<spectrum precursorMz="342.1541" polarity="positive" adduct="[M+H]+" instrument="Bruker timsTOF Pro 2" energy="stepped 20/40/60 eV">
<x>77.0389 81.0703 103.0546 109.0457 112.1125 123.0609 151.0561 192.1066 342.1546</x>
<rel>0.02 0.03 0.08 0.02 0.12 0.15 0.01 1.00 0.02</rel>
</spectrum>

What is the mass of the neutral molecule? 341.1461
Which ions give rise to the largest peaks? 192.1066 C8H18NO2S+; 123.0609 C8H8F+; 112.1125 C7H14N+
Q: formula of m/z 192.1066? C8H18NO2S+
The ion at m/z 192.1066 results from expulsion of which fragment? C9H7FO
Molecular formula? C17H24FNO3S
Sum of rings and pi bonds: 6
What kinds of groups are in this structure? amide; benzene ring; aryl fluoride
Compound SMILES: CN(C(=O)CCc1cccc(F)c1)C1CCCCC1S(C)(=O)=O
What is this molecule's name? 3-(3-fluorophenyl)-N-(2-methanesulfonylcyclohexyl)-N-methylpropanamide
